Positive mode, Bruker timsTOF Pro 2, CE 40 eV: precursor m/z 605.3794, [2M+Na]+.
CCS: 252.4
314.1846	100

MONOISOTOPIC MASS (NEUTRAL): 291.1947
Give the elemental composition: C16H25N3O2
Assign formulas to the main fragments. 314.1846 C16H25N3NaO2+
